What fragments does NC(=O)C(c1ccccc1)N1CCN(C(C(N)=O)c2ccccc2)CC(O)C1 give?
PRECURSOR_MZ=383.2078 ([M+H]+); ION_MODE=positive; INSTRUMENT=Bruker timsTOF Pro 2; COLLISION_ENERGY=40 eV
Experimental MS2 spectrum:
91.0547 192 C7H7+
105.0704 112
106.0656 999 C7H8N+
132.0815 528 C9H10N+
134.0607 530 C8H8NO+
147.0921 102 C9H11N2+
170.0969 139 C12H12N+
175.1238 120 C11H15N2+
177.1029 288 C10H13N2O+
187.1233 422 C12H15N2+
203.1188 116 C12H15N2O+
204.1259 216 C12H16N2O+
205.1336 372 C12H17N2O+
237.1397 133
293.1667 96 C19H21N2O+
338.1862 144 C20H24N3O2+
